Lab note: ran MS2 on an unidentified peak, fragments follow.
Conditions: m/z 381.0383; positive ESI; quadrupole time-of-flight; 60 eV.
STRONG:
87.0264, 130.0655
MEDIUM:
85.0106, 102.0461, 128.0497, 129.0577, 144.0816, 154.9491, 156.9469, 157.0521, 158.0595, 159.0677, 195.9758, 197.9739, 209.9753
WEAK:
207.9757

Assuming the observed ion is [M+H]+, M is 381.0383 - 1.0073 = 380.0310 Da.
Allowing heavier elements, C15H17BrN4OS fits at +1.0 ppm (RDBE 9).
Taking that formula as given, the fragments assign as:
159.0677 C8H7N4+, loss of C7H11BrOS
154.9491 C6H4Br+, loss of C9H14N4OS
87.0264 C4H7S+, loss of C11H11BrN4O
85.0106 C4H5S+, loss of C11H13BrN4O
Matched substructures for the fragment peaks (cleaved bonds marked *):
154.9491 *c1cccc(Br)c1
87.0264 *C1CCSC1
85.0106 *C1CCSC1
Taken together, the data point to 1-(3-bromophenyl)-N,5-dimethyl-N-(thiolan-3-yl)-1H-1,2,3-triazole-4-carboxamide (C15H17BrN4OS; Cc1c(C(=O)N(C)C2CCSC2)nnn1-c1cccc(Br)c1).
